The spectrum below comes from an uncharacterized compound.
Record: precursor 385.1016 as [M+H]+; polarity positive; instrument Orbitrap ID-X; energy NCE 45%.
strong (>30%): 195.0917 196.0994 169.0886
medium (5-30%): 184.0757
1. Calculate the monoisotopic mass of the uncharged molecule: 384.0944
2. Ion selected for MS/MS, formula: C20H18FN2O3S+
3. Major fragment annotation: 195.0917 C13H11N2+
4. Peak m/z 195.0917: C13H11N2+
5. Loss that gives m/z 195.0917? C7H7FO3S
6. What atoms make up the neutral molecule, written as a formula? C20H17FN2O3S
7. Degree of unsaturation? 13
8. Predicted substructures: methoxy, aniline nitrogen, sulfonamide, benzene ring, pyridine, aryl fluoride
9. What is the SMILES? COc1ccc(F)cc1S(=O)(=O)N1CCc2cc(-c3ccncc3)ccc21
